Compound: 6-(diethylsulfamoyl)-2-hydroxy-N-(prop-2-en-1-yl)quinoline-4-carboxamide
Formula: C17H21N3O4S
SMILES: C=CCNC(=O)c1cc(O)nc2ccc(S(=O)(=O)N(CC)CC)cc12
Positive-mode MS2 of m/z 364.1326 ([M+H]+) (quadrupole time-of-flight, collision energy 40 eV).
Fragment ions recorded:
mid [5-30%]	245.0928	243.0783	233.9865 [C10H4NO4S+]	215.0455	209.0716 [C13H9N2O+]	188.0355	185.0838	185.0356 [C10H5N2O2+]	181.0768 [C12H9N2+]	171.0922	171.0565 [C10H7N2O+]	158.0478	157.0404 [C9H5N2O+]	154.0653	132.0453
high [>30%]	227.0824 [C13H11N2O2+]	199.0872 [C12H11N2O+]	186.0430 [C10H6N2O2+]
